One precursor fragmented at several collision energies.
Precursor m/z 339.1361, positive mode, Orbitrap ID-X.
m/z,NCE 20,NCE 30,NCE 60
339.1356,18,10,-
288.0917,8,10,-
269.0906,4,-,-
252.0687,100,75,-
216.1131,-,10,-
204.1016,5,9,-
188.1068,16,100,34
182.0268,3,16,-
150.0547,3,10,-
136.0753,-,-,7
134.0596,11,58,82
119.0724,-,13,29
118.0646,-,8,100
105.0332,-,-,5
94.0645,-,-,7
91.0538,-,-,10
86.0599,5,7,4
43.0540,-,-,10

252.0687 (C12H14NO3S+) is most intense at low collision energy but is overtaken by 118.0646 (C8H8N+) at high collision energy.
Adduct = [M+H]+
Formula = C16H22N2O4S
Name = 2-methyl-1-(5-(morpholinosulfonyl)indolin-1-yl)propan-1-one
Smiles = CC(C)C(=O)N1CCc2cc(S(=O)(=O)N3CCOCC3)ccc21
